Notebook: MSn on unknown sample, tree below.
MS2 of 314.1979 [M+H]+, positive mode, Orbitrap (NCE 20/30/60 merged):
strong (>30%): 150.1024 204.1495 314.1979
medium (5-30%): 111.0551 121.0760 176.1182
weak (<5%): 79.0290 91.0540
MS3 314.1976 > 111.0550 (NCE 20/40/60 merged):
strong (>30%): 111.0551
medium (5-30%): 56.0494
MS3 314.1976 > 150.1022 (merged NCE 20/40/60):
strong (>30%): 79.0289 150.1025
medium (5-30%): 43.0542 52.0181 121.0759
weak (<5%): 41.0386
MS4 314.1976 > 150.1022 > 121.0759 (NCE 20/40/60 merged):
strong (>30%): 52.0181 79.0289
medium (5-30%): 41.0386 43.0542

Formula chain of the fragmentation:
C17H24N5O+ -(C12H17N3)-> C5H7N2O+
C17H24N5O+ -(C9H12N2O)-> C8H12N3+ -(CH3N)-> C7H9N2+
1. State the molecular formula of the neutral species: C17H23N5O
2. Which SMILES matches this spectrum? Cc1cnc(OC2CCN(c3ccnc(C(C)C)n3)CC2)nc1
